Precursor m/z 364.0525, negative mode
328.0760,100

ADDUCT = [M+Cl]-
NEUTRAL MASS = 329.0834
FORMULA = C16H15N3O3S
PRECURSOR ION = C16H15ClN3O3S-
FRAGMENTS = 328.0760 C16H14N3O3S-
SMILES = CCOC(=O)c1cnn2ccc(NC(=O)c3cc(C)cs3)cc12
INSTRUMENT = Orbitrap ID-X
COLLISION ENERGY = NCE 20%
